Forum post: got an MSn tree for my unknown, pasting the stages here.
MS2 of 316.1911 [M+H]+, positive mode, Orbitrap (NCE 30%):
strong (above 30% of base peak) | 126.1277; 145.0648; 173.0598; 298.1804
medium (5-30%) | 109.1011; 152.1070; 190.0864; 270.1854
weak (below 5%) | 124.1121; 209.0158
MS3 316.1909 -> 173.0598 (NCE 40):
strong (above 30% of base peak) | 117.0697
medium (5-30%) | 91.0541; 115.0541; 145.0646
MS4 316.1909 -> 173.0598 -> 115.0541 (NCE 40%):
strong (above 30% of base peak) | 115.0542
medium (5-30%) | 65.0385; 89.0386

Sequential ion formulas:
C19H26NO3+ -(C8H17NO)-> C11H9O2+ -(C2H2O2)-> C9H7+
Formula: C19H25NO3. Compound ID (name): Mitiglinide. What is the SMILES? C(=O)(O)C(CC(=O)N1CC2CCCCC2C1)Cc1ccccc1.
